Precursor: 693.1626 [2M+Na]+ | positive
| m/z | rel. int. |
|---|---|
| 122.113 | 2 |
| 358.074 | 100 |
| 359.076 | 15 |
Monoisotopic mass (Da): 335.0859. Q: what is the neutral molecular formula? C16H18ClN3OS. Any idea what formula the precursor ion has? C32H36Cl2N6NaO2S2+. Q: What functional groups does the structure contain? amide, thiophene, pyrimidine, aryl chloride. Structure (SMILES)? Cc1nccc(CCC(=O)NC2CCCc3sc(Cl)cc32)n1. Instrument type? Bruker timsTOF Pro 2. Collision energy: 60 eV. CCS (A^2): 244.5.
